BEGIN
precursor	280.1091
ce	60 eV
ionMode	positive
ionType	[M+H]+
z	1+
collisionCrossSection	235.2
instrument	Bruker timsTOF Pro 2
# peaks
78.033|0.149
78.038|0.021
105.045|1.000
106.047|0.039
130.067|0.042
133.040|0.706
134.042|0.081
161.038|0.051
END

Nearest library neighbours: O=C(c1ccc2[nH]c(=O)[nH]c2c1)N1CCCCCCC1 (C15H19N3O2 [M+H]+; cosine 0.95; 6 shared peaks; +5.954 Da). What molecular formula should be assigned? C13H14FN3O3. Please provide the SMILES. O=C(c1ccc2[nH]c(=O)[nH]c2c1)N1CC(F)CC1CO. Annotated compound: 5-[(2S,4S)-4-fluoro-2-(hydroxymethyl)pyrrolidine-1-carbonyl]-2,3-dihydro-1H-1,3-benzodiazol-2-one.
